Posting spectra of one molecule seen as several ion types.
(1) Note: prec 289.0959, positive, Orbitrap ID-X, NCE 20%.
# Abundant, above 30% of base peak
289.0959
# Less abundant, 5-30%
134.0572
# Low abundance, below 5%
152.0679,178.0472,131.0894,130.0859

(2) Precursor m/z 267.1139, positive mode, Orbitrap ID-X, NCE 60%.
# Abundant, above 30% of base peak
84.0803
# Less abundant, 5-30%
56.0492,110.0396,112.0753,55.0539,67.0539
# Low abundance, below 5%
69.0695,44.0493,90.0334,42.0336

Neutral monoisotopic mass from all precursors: 266.1067 from 289.0959 as [M+Na]+, 266.1066 from 267.1139 as [M+H]+.
FORMULA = C13H15FN2O3
FRAGMENTS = from the [M+Na]+ precursor, 152.0679 C6H11NNaO2+; 134.0572 C6H9NNaO+
SMILES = O=C(O)C1CCCN(C(=O)Nc2ccccc2F)C1
